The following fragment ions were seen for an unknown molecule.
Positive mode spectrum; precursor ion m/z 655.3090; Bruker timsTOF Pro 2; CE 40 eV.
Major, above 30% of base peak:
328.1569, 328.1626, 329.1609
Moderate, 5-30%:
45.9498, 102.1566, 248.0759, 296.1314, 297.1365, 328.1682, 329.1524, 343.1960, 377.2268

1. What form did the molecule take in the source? [2M+H]+
2. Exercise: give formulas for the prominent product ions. 328.1569 C16H26NO4S+, 296.1314 C15H22NO3S+
3. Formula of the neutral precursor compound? C16H25NO4S
4. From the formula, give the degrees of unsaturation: 5
5. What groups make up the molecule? sulfone; alcohol; methoxy; secondary amine; benzene ring
6. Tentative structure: COC1CCCCC1NCc1ccc(S(=O)(=O)CCO)cc1
